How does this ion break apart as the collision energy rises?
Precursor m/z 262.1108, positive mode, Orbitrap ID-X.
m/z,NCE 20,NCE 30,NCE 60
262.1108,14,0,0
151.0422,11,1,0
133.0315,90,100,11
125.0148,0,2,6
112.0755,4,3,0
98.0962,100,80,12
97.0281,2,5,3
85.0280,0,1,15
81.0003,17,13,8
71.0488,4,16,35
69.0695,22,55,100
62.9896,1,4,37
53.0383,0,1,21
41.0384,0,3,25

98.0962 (C6H12N+) is most intense at low collision energy but is overtaken by 69.0695 (C5H9+) at high collision energy.
Which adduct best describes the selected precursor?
[M+H]+
Top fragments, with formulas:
151.0422 C5H11O3S+, 133.0315 C5H9O2S+, 98.0962 C6H12N+, 85.0280 C4H5O2+, 81.0003 CH5O2S+, 71.0488 C4H7O+, 69.0695 C5H9+, 62.9896 CH3OS+
Neutral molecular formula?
C11H19NO4S
Tentative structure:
CS(=O)(=O)CC1(C(=O)NC2CCCC2)COC1
